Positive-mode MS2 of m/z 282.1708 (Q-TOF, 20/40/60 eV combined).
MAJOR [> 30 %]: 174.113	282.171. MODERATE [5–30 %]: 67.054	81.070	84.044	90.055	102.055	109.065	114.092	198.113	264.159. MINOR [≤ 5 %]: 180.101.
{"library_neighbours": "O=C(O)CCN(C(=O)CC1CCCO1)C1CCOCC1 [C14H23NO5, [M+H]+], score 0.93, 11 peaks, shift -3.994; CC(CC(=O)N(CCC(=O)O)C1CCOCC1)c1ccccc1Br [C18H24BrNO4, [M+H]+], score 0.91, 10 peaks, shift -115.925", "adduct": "[M+H]+", "formula": "C15H23NO4", "groups": "carboxylic acid, amide", "smiles": "C1CC(N(CCC(=O)O)C(=O)CC2C=CCC2)CCO1"}
